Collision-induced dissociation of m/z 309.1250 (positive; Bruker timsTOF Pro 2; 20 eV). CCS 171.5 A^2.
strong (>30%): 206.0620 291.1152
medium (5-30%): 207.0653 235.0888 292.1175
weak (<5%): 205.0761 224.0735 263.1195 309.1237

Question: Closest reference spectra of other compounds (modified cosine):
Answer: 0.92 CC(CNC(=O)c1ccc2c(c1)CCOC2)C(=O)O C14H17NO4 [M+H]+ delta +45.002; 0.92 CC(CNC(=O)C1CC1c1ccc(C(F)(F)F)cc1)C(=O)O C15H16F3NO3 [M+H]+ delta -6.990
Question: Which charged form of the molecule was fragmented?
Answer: [M+H]+
Question: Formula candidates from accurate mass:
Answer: C15H17FN2O4 (+1.6 ppm), C9H21N6O2PS (-2.3 ppm), C11H16N8OS (+3.1 ppm), C13H14F2N6O (-6.5 ppm); 43 CHNOPSFCl formulas within 10 ppm
Question: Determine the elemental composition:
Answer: C15H17FN2O4
Question: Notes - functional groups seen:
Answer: carboxylic acid; amide; lactam; benzene ring; aryl fluoride
Question: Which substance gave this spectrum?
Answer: 3-{[2-fluoro-5-(2-oxopyrrolidin-1-yl)phenyl]formamido}-2-methylpropanoic acid
Question: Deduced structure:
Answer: N(CC(C)C(=O)O)C(=O)c1cc(N2CCCC2=O)ccc1F
